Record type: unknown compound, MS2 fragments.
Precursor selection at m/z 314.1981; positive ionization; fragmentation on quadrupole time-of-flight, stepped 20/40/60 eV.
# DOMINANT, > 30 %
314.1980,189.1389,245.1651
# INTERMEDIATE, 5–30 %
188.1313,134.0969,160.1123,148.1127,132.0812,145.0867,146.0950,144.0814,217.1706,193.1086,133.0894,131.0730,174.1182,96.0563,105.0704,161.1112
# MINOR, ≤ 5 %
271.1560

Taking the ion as [M+H]+, the neutral mass is 314.1981 - 1.0073 = 313.1908 Da.
Searched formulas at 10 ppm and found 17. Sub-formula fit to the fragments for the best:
C17H23N5O +1.8 ppm, 88%
C14H24FN5O2 -1.9 ppm, 85%
C15H28N3O2P -3.5 ppm, 69%
C14H27N5OS -9.0 ppm, 72%
Given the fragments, C17H23N5O is the most plausible formula (+1.8 ppm; RDBE 9).
Here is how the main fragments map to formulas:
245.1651 C15H21N2O+, loss of C2H3N3
189.1389 C12H17N2+, loss of C5H7N3O
188.1313 C12H16N2+, loss of C5H8N3O
160.1123 C11H14N+, loss of C6H10N4O
148.1127 C10H14N+, loss of C7H10N4O
146.0950 C10H12N+, loss of C7H12N4O
144.0814 C10H10N+, loss of C7H14N4O
134.0969 C9H12N+, loss of C8H12N4O
132.0812 C9H10N+, loss of C8H14N4O
This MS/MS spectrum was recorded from Cc1ccc(C)c(N2CCN(C(=O)C(C)n3cncn3)CC2)c1, which has the formula C17H23N5O.
